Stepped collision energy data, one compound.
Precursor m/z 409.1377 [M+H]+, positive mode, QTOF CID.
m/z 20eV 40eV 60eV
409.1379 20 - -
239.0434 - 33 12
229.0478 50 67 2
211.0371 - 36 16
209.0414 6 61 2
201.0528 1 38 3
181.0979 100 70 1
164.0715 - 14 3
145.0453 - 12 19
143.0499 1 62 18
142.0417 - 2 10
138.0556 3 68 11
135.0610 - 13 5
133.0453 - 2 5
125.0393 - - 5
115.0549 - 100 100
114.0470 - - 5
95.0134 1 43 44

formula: C20H19F3N2O4
smiles: O=C(c1ccco1)N1CCN(C(=O)C2CC2c2ccc(OC(F)(F)F)cc2)CC1
